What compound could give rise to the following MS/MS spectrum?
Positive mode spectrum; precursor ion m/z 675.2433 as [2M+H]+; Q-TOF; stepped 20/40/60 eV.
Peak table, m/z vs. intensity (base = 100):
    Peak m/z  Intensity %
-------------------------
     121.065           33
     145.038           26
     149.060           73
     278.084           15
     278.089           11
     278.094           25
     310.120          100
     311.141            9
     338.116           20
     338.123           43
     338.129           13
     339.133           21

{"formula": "C17H15N5O3", "smiles": "COC(=O)c1ccc(CNC(=O)c2ccc(-n3cnnn3)cc2)cc1"}
